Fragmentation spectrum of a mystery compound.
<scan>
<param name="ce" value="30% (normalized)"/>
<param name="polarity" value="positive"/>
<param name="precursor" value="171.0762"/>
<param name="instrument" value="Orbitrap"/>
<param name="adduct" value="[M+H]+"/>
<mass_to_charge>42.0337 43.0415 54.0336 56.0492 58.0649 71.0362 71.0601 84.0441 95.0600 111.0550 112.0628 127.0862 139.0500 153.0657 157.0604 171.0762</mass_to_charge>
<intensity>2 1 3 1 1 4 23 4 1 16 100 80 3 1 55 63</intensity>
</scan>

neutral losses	CH4O (methanol) to 139.0500, CO2 (carbon dioxide) to 127.0862
formula	C7H10N2O3
smiles	c1(C)nn(C)c(OC)c1C(=O)O
name	5-methoxy-1,3-dimethyl-1H-pyrazole-4-carboxylic acid
